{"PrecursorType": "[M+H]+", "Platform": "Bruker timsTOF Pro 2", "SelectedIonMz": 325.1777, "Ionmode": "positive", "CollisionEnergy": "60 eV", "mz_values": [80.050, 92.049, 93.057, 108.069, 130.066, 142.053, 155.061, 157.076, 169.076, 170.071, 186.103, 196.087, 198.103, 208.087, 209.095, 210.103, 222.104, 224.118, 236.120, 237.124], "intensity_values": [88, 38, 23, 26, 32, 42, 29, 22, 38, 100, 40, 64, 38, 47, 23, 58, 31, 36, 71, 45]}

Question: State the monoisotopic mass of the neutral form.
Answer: 324.1699
Question: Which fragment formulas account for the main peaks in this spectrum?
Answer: 236.120 C15H14N3+; 170.071 C10H8N3+; 80.050 C5H6N+
Question: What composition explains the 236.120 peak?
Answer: C15H14N3+
Question: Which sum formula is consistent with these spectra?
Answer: C17H20N6O
Question: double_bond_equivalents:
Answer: 11
Question: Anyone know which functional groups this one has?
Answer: methoxy; aniline nitrogen; nitrile; pyridine; pyrrolidine
Question: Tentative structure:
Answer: COC1CN(c2nc3c(cc2C#N)CCCC3)CC1c1c[nH]nn1
